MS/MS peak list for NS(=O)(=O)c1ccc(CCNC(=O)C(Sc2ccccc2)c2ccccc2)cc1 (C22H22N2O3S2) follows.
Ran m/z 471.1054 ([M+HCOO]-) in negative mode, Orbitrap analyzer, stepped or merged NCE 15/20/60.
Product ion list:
41.9979 (8, CNO-), 118.0653 (29, C8H8N-), 182.0266 (82, C8H8NO2S-), 197.0374 (20, C8H9N2O2S-), 199.0570 (26), 225.0323 (100, C9H9N2O3S-), 242.0627 (21), 425.0975 (66, C22H21N2O3S2-)
